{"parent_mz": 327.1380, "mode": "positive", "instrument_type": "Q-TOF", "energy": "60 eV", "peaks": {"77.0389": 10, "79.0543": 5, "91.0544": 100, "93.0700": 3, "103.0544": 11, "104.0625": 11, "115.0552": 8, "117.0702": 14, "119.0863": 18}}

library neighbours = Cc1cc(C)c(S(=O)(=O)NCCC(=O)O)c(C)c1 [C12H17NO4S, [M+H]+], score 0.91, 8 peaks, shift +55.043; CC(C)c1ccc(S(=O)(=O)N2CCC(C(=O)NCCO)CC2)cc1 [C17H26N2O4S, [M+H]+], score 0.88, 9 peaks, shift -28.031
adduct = [M+H]+
formula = C15H22N2O4S
fragments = 119.0863 C9H11+; 117.0702 C9H9+; 104.0625 C8H8+; 103.0544 C8H7+; 91.0544 C7H7+; 79.0543 C6H7+; 77.0389 C6H5+
diagnostic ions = 91.0544 = benzyl/tropylium; 77.0389 = phenyl
rdbe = 6
smiles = COC1CC(C(N)=O)N(S(=O)(=O)c2cccc(C(C)C)c2)C1
